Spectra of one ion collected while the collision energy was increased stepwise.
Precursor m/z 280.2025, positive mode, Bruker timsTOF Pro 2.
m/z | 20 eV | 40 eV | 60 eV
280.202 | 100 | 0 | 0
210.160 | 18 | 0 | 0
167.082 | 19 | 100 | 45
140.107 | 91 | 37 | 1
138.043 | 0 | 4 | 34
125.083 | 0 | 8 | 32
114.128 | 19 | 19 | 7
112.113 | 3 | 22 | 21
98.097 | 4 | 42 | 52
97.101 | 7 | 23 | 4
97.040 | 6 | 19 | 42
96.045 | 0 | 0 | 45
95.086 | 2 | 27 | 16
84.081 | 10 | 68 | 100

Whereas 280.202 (C15H26N3O2+) is the most intense fragment under gentle conditions, 84.081 (C5H10N+) prevails under harsh ones.
Question: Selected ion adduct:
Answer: [M+H]+
Question: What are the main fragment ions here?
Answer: 210.160 C11H20N3O+, 167.082 C8H11N2O2+, 140.107 C8H14NO+, 138.043 C6H6N2O2+, 125.083 C7H11NO+, 114.128 C7H16N+, 112.113 C7H14N+, 98.097 C6H12N+
Question: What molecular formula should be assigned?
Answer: C15H25N3O2
Question: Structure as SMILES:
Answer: CCCc1ncc(CNC(=O)N2CCCC(C)CC2)o1
